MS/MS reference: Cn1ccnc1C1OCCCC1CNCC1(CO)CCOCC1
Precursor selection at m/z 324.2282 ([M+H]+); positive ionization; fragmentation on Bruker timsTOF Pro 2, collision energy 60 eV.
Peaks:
(179.118,100%)[C10H15N2O+] (111.056,94%)[C5H7N2O+] (167.118,83%)[C9H15N2O+] (122.084,64%)[C7H10N2+] (121.076,57%)[C7H9N2+] (107.061,49%)[C6H7N2+] (149.108,45%)[C9H13N2+] (83.060,45%)[C4H7N2+] (95.060,35%)[C5H7N2+] (97.065,30%)[C6H9O+] (79.054,29%)[C6H7+] (81.070,27%)[C6H9+]
Ion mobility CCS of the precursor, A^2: 177.5
